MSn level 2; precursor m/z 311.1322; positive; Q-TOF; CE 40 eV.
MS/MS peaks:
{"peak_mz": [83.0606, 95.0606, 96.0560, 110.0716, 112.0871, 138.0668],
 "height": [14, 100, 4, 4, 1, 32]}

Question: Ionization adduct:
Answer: [M+H]+
Question: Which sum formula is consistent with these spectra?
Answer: C14H16F2N4O2
Question: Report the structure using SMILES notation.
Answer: Cn1cc(CNC(=O)NCCOc2ccc(F)c(F)c2)cn1
